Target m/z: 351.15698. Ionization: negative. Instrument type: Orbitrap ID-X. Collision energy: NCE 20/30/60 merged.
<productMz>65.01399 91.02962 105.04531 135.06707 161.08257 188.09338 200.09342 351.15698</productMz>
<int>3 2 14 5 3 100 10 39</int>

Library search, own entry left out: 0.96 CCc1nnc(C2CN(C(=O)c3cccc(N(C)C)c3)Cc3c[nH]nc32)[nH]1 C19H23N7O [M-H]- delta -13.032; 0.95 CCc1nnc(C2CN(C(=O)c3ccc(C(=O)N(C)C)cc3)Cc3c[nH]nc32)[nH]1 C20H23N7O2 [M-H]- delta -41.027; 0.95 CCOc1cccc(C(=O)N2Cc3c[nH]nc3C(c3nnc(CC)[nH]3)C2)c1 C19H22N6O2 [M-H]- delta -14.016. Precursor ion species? [M-H]-. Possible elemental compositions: C10H21F5N6O2 (-1.0 ppm), C18H20N6O2 (-1.5 ppm), C10H22ClFN10O (-2.3 ppm), C17H24N2O6 (+2.3 ppm), C15H29FN2O2S2 (-3.4 ppm); 31 CHNOPSFCl formulas within 5 ppm. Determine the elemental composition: C18H20N6O2. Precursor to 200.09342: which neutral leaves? C8H9NO2. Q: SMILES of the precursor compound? CCc1nc(C2CN(C(=O)c3ccc(OC)cc3)Cc3cn[nH]c32)n[nH]1. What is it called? 3-ethyl-5-[5-(4-methoxybenzoyl)-2H,4H,5H,6H,7H-pyrazolo[4,3-c]pyridin-7-yl]-4H-1,2,4-triazole.
